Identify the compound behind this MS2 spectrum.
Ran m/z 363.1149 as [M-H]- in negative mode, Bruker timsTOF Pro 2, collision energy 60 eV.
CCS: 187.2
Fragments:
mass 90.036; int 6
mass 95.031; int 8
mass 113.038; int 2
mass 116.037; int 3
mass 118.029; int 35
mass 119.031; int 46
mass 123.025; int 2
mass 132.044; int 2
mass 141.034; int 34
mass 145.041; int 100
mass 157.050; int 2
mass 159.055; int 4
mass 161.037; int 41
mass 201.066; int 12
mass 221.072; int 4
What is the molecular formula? C21H17FN2O3. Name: N-[2-(cyclopropylcarbamoyl)phenyl]-5-(4-fluorophenyl)furan-2-carboxamide. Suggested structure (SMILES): c1(C(=O)Nc2ccccc2C(=O)NC2CC2)ccc(-c2ccc(F)cc2)o1.
